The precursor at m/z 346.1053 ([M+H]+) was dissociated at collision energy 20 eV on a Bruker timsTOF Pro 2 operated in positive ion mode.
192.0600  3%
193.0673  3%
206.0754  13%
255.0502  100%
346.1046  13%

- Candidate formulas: C17H19N3OS2 (+3.1 ppm), C19H17F2NOS (-5.4 ppm), C16H18F3NO2S (-8.7 ppm); 82 CHNOPSFCl formulas within 10 ppm
- What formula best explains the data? C17H19N3OS2
- Predicted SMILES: Cc1nc(NCCS(=O)Cc2ccccc2)c2c(C)csc2n1
- Name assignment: 2,5-dimethyl-N-(2-phenylmethanesulfinylethyl)thieno[2,3-d]pyrimidin-4-amine
